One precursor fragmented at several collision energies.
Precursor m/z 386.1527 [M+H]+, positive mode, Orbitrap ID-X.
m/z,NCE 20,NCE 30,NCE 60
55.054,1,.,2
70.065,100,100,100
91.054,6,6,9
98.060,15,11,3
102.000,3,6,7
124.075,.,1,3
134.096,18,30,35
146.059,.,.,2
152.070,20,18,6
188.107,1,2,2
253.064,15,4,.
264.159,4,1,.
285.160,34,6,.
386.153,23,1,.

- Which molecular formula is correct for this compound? C20H23N3O3S
- Output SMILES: Cc1ccc(N2CC(C(=O)N3CCC(Oc4nccs4)C3)CC2=O)cc1C
- What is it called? 1-(3,4-dimethylphenyl)-4-[3-(1,3-thiazol-2-yloxy)pyrrolidine-1-carbonyl]pyrrolidin-2-one
